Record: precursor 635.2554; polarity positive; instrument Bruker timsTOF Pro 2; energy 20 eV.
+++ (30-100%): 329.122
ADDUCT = [2M+Na]+
FORMULA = C14H18N4O4
FRAGMENTS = 329.122 C14H18N4NaO4+
